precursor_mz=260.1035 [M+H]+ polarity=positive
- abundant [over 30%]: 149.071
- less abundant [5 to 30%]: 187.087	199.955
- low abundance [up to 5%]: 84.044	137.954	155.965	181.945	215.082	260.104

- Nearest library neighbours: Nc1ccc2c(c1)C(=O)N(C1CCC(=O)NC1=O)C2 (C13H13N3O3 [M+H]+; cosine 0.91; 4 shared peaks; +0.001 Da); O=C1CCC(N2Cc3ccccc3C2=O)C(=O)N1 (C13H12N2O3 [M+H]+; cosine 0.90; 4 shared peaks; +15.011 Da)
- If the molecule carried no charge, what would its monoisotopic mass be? 259.0957
- Assigned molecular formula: C13H13N3O3
- For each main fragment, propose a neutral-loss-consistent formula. 215.082 C12H11N2O2+; 187.087 C11H11N2O+; 149.071 C8H9N2O+
- Present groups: lactam, imide, aniline nitrogen, benzene ring
- Molecular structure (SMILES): O=C1CCC(N2Cc3c(N)cccc3C2=O)C(=O)N1
- Known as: Lenalidomide
- Which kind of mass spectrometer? Orbitrap ID-X
- Which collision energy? 20% (normalized)
